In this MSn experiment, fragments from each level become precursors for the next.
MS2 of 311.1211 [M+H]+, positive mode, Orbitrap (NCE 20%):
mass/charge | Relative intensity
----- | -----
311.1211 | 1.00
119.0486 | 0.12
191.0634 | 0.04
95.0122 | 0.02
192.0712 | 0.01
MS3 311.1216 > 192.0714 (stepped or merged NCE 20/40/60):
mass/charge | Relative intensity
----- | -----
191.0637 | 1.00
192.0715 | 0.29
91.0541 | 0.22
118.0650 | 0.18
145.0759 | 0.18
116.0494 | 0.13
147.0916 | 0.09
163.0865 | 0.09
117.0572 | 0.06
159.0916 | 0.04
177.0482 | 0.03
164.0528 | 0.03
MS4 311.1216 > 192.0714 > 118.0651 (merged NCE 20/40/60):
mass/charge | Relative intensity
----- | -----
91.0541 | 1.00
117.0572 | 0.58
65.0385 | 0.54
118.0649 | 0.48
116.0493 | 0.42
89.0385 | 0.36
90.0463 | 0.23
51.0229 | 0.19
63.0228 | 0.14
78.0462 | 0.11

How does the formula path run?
C18H19N2OS+ -(C8H7O)-> C10H12N2S+ -(C2H4NS)-> C8H8N+
{"formula": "C18H18N2OS", "smiles": "Cc1ccc(C(=O)CSc2nc(C)c(C)c(C)c2C#N)cc1", "name": "4,5,6-trimethyl-2-{[2-(4-methylphenyl)-2-oxoethyl]sulfanyl}nicotinonitrile"}
